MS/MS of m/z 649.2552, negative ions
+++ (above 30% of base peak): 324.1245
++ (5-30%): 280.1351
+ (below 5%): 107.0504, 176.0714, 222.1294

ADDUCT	[2M-H]-
FORMULA	C19H19NO4
GROUPS	carboxylic acid; amide; benzene ring
SMILES	Cc1cccc(OCC(=O)N2CC(CC(=O)O)c3ccccc32)c1
INSTRUMENT	Bruker timsTOF Pro 2
COLLISION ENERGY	40 eV
CCS	246.6
